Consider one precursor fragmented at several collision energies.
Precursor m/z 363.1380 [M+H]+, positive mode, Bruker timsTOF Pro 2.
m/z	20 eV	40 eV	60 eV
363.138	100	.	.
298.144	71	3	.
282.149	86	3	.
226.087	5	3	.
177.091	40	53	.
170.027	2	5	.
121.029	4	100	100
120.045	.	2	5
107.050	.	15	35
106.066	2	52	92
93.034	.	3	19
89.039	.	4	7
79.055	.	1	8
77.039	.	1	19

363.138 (C18H23N2O4S+) dominates at low energy and 121.029 (C7H5O2+) at high energy.
What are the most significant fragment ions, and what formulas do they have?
282.149 C18H20NO2+; 177.091 C11H13O2+; 121.029 C7H5O2+; 107.050 C7H7O+; 106.066 C7H8N+; 93.034 C6H5O+; 77.039 C6H5+
Top-ranked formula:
C18H22N2O4S
Deduced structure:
CC(C)COc1ccc(C(=O)NCc2ccc(S(N)(=O)=O)cc2)cc1
